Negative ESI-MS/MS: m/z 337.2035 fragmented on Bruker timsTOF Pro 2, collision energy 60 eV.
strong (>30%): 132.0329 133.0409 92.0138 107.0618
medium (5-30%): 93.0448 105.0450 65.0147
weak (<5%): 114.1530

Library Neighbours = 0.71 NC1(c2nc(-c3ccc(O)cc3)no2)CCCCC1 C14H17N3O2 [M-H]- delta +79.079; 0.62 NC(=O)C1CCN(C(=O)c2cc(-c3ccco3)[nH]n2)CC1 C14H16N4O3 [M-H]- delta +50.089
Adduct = [M-H]-
Candidate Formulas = C20H26N4O (+0.3 ppm), C12H28ClFN8 (-0.5 ppm), C15H26F4N4 (+4.2 ppm), C17H36ClO2P (-10.0 ppm); 25 CHNOPSFCl formulas within 10 ppm
Formula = C20H26N4O
Fragments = 133.0409 C7H5N2O-; 132.0329 C7H4N2O-; 107.0618 C6H7N2-; 105.0450 C6H5N2-; 93.0448 C5H5N2-; 65.0147 C3HN2-
Smiles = CC1CN(Cc2ccccc2)CCCN1C(=O)C1CC1c1c[nH]cn1
